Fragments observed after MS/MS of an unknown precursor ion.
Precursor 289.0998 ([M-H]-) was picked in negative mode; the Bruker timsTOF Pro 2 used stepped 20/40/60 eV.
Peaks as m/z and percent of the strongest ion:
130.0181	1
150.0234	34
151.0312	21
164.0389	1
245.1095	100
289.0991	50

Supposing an [M-H]- ion, M works out to 289.0998 + 1.0073 = 290.1071 Da.
Tolerance 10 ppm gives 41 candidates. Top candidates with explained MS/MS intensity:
C16H19O3P -0.4 ppm, 100%
C17H19ClO2 -1.0 ppm, 100%
C15H15FN2O3 +1.4 ppm, 100%
C12H16F2N2O4 -2.5 ppm, 100%
C18H14N2O2 +5.3 ppm, 100%
Explained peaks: C15H15FN2O3 ties C16H19O3P. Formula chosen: C15H15FN2O3 (+1.4 ppm, RDBE 9).
Going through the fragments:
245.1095 C14H14FN2O-, loss of carbon dioxide (CO2)
151.0312 C7H4FN2O-, loss of C8H10O2
150.0234 C7H3FN2O-, loss of C8H11O2
Cleavage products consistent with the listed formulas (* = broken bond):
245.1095 *C12CCCC1CN(c1nc3cc(F)ccc3o1)C2
151.0312 *N(*)c1nc2cc(F)ccc2o1
150.0234 *N(*)c1nc2cc(F)ccc2o1
In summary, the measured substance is O=C(O)C12CCCC1CN(c1nc3cc(F)ccc3o1)C2, of composition C15H15FN2O3.
